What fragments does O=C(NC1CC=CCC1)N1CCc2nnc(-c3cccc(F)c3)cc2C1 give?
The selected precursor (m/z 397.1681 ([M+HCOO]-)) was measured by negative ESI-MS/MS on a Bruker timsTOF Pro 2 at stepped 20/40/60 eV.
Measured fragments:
Strong [> 30 %]: m/z 228.094 [C13H11FN3-]	351.162 [C20H20FN4O-]
Medium [5–30 %]: m/z 173.079	201.083 [C12H10FN2-]
Weak [≤ 5 %]: m/z 95.030 [C6H4F-]
Collision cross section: 199.4
